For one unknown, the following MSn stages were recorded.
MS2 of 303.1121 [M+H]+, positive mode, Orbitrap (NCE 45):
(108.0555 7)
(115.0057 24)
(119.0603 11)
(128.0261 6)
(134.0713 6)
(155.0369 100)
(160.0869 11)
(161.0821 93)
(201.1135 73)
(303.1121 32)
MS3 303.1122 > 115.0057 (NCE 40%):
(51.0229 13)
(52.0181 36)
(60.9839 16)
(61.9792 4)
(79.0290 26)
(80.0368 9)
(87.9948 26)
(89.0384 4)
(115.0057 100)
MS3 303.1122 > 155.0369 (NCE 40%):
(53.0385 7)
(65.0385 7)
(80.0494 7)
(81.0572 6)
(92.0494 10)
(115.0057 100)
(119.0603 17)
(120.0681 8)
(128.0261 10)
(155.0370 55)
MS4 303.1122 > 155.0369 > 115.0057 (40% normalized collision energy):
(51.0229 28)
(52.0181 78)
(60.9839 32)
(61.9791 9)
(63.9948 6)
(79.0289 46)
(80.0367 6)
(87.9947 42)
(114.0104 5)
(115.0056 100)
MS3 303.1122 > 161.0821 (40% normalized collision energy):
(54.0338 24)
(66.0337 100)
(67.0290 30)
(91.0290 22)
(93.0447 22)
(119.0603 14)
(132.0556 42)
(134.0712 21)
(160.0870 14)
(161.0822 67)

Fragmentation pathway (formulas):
C14H16ClN6+ -(C10H12N4)-> C4H4ClN2+
C14H16ClN6+ -(C7H8N4)-> C7H8ClN2+ -(C3H4)-> C4H4ClN2+
C14H16ClN6+ -(C6H7ClN2)-> C8H9N4+
Formula: C14H15ClN6
Smiles: Cc1cc(N2CC(Cn3cc(Cl)cn3)C2)n2nccc2n1
